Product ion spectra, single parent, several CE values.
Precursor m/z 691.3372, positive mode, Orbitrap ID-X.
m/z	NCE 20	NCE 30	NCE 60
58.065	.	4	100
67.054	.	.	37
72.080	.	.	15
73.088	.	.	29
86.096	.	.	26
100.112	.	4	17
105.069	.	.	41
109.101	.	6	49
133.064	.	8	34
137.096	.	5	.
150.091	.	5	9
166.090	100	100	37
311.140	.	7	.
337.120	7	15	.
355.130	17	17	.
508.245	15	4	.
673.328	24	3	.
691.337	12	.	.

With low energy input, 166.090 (C6H16NO2S+) is the prominent product ion; with high energy input, 58.065 (C3H8N+) is.
Which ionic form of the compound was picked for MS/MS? [M+H]+. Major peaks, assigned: 673.328 C34H49N4O8S+, 508.245 C28H34N3O6+, 166.090 C6H16NO2S+, 100.112 C6H14N+, 86.096 C5H12N+, 73.088 C4H11N+, 72.080 C4H10N+, 67.054 C5H7+. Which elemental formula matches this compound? C34H50N4O9S. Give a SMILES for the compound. CCN(CC)CCS(=O)(=O)C1CCN2C(=O)c3coc(n3)CC(=O)CC(O)C=C(C)C=CCNC(=O)C=CC(C)C(C(C)C)OC(=O)C12. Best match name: Dalfopristin.
